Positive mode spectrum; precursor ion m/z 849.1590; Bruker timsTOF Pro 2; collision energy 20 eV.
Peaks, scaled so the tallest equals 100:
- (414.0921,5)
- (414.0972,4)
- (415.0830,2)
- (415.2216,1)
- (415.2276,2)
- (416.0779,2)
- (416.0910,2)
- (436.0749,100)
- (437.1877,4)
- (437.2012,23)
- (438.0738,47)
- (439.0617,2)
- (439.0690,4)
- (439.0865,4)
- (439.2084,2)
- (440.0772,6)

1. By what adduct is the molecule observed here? [2M+Na]+
2. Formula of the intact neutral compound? C22H20ClNO3S
